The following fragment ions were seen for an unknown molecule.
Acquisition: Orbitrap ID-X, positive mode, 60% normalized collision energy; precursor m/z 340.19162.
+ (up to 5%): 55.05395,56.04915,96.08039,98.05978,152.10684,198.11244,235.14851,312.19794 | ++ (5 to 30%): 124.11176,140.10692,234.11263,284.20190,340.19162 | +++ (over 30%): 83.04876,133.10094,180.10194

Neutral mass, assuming [M+H]+: 340.19162 - 1.0073 = 339.1843 Da.
Within 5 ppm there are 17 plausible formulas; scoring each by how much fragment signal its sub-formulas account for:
C14H25N7OS +0.6 ppm, 93%
C18H26FNO4 -0.7 ppm, 99%
C21H25NO3 +2.7 ppm, 99%
C13H30ClN5OS -4.8 ppm, 71%
Fragment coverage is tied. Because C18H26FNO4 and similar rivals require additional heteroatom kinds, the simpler C21H25NO3 is chosen (+2.7 ppm; RDBE 10).
Product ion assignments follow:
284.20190 C19H26NO+, loss of C2O2
180.10194 C10H14NO2+, loss of C11H12O
152.10684 C9H14NO+, loss of C12H12O2
83.04876 C5H7O+, loss of C16H19NO2
55.05395 C4H7+, loss of C17H19NO3
Observed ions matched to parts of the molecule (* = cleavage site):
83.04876 *C(=O)CC(*)(C)C
Our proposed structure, Cc1cc(C)c(-c2c(O)c3c(n(C)c2=O)CC(C)(C)CC3=O)c(C)c1, matches the formula C21H25NO3.
